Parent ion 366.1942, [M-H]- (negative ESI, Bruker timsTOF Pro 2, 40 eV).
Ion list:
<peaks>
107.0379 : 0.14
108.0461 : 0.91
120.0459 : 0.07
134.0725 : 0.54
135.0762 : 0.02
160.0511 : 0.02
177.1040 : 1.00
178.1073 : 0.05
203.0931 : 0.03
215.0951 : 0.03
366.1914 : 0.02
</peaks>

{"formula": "C20H25N5O2", "smiles": "CCOc1ccccc1N1CCN(C(=O)Nc2cnc(C3CC3)nc2)CC1"}
